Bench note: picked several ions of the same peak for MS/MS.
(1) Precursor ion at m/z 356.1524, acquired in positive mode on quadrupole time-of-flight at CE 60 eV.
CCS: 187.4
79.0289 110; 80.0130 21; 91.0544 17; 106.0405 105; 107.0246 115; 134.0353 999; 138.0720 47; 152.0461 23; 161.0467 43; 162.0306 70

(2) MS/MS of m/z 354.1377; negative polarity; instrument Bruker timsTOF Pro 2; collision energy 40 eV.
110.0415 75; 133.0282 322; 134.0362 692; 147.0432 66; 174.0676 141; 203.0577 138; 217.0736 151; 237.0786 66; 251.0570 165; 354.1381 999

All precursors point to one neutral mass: 355.1451 from 356.1524 as [M+H]+; 355.1450 from 354.1377 as [M-H]-.
Q: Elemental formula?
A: C18H18FN5O2
Q: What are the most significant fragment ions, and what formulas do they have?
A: from the [M-H]- precursor, 217.0736 C10H9N4O2-, 203.0577 C9H7N4O2-, 134.0362 C6H4N3O-, 110.0415 C6H5FN-
Q: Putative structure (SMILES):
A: CC1CN(C(=O)c2ccc3[nH]c(=O)[nH]c3n2)CCN1c1ccccc1F
Q: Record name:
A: 5-[4-(2-fluorophenyl)-3-methylpiperazine-1-carbonyl]-1H,2H,3H-imidazo[4,5-b]pyridin-2-one
